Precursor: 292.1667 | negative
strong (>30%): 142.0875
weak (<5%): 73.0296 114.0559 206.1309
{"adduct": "[M-H]-", "formula": "C15H23N3O3", "fragments": "206.1309 C11H16N3O-, 142.0875 C7H12NO2-, 73.0296 C3H5O2-", "smiles": "n1(C)nc(C)c(CC(=O)N(CC(C)C(=O)O)C2CC2)c1C", "instrument": "Bruker timsTOF Pro 2", "collision_energy": "stepped 20/40/60 eV", "ccs": "173.6"}
